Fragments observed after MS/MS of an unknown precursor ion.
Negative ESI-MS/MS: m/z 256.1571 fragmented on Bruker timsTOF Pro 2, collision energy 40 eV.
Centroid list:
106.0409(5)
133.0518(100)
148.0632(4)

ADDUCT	[M-H]-
NEUTRAL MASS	257.1640
PRECURSOR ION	C14H18N5-
FRAGMENTS	148.0632 C6H6N5-, 133.0518 C6H5N4-
FORMULA	C14H19N5
RDBE	8
SMILES	C(CNc1ccc2nnc(C)n2n1)C1=CCCCC1
NAME	N-[2-(cyclohex-1-en-1-yl)ethyl]-3-methyl-[1,2,4]triazolo[4,3-b]pyridazin-6-amine
